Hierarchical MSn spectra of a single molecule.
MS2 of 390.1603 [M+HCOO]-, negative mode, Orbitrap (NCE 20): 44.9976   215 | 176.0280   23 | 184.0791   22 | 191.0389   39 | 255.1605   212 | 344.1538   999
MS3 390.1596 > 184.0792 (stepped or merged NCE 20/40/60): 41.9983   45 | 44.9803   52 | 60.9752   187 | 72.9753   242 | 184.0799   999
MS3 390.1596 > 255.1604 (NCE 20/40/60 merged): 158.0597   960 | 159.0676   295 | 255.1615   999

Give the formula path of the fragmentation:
C18H24N5O3S- -(C9H10N4O2)-> C9H14NOS-
Anyone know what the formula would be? C17H23N5OS. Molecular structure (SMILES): c1ccccc1-c1nnc(SCC(=O)NC2CCCCC2C)n1N.
